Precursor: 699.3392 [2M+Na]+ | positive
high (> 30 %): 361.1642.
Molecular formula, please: C19H22N4O2
Formula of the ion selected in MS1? C38H44N8NaO4+
Formula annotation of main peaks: 361.1642 C19H22N4NaO2+
Which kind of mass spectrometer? Bruker timsTOF Pro 2
Collision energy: 40 eV
CCS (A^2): 258.7
